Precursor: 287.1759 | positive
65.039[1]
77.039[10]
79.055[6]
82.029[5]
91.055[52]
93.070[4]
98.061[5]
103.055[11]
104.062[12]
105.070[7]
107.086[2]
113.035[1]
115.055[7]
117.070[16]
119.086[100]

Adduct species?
[M+H]+
Formula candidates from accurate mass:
C17H22N2O2 (+1.7 ppm), C11H24F2N2O4 (-6.3 ppm), C10H19FN8O (+7.1 ppm); 15 CHNOPSFCl formulas within 10 ppm
Formula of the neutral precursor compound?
C17H22N2O2
Major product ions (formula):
119.086 C9H11+; 117.070 C9H9+; 105.070 C8H9+; 104.062 C8H8+; 103.055 C8H7+; 98.061 C5H8NO+; 91.055 C7H7+; 77.039 C6H5+
Index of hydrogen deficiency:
8
Write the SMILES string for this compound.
Cc1cc(C)cc(CC(C)N2C(=O)NC3(CCC3)C2=O)c1
MS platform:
Bruker timsTOF Pro 2
Energy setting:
60 eV
CCS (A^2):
165.1
